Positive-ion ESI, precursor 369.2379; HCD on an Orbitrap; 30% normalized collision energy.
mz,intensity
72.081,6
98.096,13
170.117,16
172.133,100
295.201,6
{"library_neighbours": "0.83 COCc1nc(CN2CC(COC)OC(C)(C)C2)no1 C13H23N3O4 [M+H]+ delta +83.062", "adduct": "[M+H]+", "formula": "C19H32N2O5", "fragments": "172.133 C9H18NO2+, 170.117 C9H16NO2+, 98.096 C6H12N+", "class": "Organic acids and derivatives > Carboxylic acids and derivatives > Amino acids, peptides, and analogues", "smiles": "CCCC(NC(C)C(=O)N1C(C(=O)O)CC2CCCCC21)C(=O)OCC", "name": "Perindopril"}
